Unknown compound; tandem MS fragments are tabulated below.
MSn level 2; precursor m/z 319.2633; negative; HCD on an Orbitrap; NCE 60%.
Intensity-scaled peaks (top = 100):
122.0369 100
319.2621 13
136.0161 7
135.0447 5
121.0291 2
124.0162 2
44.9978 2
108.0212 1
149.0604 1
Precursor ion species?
[M-H]-
Exact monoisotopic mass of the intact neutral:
320.2715
Which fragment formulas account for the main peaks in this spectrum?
135.0447 C8H7O2-, 122.0369 C7H6O2-
The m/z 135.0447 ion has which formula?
C8H7O2-
Based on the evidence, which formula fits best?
C21H36O2
Q: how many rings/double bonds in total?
4
Can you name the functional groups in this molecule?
phenol, benzene ring, long alkyl chain
Translate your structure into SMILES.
CCCCCCCCCCCCCCCc1cccc(O)c1O
Putative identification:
3-Pentadecylcatechol
Organisms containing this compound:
Gluta usitata
